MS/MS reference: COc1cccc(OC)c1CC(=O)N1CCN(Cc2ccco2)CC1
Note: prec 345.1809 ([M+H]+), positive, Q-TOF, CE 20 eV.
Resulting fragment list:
81.034|38
85.076|6
87.092|3
151.076|34
167.119|100
263.140|7
345.181|67
CCS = 179.9
